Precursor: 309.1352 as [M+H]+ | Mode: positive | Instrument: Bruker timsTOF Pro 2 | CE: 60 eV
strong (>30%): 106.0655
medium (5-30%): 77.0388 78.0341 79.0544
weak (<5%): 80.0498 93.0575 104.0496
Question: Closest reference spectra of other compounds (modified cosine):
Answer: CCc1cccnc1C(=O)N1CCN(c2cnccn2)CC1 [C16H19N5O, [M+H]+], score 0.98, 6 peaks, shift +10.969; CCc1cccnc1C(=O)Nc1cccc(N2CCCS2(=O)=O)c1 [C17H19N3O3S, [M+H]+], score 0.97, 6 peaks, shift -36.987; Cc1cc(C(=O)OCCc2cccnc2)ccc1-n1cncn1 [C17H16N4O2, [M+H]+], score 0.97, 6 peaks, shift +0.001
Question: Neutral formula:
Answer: C17H16N4O2
Question: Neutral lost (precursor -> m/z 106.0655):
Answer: C10H9N3O2
Question: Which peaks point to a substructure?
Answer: 77.0388 = phenyl
Question: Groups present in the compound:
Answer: ester, benzene ring, pyridine
Question: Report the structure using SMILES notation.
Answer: Cc1cc(-n2cncn2)ccc1C(=O)OCCc1cccnc1
